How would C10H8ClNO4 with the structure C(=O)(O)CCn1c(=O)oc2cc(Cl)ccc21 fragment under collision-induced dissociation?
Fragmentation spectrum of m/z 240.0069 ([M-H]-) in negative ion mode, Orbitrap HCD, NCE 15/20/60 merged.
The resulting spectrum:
abundant, over 30% | 167.9851 [C7H3ClNO2-]
less abundant, 5 to 30% | 132.0088 [C7H2NO2-], 76.0189
low abundance, up to 5% | 240.0064 [C10H7ClNO4-], 196.0167 [C9H7ClNO2-]
